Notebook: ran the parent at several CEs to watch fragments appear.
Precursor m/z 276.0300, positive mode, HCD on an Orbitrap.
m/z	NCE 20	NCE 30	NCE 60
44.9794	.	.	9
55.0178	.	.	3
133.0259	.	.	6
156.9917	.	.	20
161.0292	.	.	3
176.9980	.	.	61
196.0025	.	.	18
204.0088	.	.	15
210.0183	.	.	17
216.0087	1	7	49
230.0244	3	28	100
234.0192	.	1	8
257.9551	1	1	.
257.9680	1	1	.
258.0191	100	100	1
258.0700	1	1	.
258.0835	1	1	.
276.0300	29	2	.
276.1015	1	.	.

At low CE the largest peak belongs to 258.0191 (C11H7F3NOS+); by high CE, 230.0244 (C10H7F3NS+) is largest.
Give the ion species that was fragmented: [M+H]+
What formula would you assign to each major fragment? 258.0191 C11H7F3NOS+; 230.0244 C10H7F3NS+; 216.0087 C9H5F3NS+; 210.0183 C10H6F2NS+; 204.0088 C8H5F3NS+; 196.0025 C9H4F2NS+
Write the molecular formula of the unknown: C11H8F3NO2S
Molecular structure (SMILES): C(F)(F)(F)c1ccc2sc(CCC(=O)O)nc2c1
